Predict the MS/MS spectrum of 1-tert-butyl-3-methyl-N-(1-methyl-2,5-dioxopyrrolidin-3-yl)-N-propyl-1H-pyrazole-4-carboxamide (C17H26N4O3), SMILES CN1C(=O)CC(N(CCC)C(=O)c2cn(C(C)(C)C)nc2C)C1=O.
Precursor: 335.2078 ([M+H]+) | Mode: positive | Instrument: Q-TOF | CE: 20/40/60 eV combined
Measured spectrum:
* 109.0403,1000
* 112.0402,27
* 143.1189,56
* 165.1030,34
* 168.1143,23
* 171.1138,20
* 279.1460,282
* 335.2084,50
